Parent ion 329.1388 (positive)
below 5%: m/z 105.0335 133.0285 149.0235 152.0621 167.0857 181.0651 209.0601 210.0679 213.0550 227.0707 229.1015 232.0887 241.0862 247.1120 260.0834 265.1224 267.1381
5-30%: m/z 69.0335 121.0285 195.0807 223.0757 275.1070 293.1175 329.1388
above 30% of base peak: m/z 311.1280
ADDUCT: [M+H]+
CANDIDATE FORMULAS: C11H22ClFN4O4 (+0.5 ppm), C19H20O5 (+1.4 ppm), C9H21FN6O4S (-4.2 ppm), C12H23ClF2N4S (+4.6 ppm); 25 CHNOPSFCl formulas within 5 ppm
FORMULA: C19H20O5
FRAGMENTS: 311.1280 C19H19O4+; 293.1175 C19H17O3+; 275.1070 C19H15O2+; 223.0757 C15H11O2+; 195.0807 C14H11O+
NEUTRAL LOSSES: H2O (water) to 311.1280, H4O2 (two waters) to 293.1175
CLASS: Benzenoids > Tetralins
SMILES: CC1CC(=O)C2=C(CCC3(O)C2C(=O)c2cccc(O)c2C3O)C1
NAME: Panglimycin C
INSTRUMENT: Orbitrap ID-X, MSn scans merged into one pseudo-MS2
COLLISION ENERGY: NCE 15/20/40/60 merged
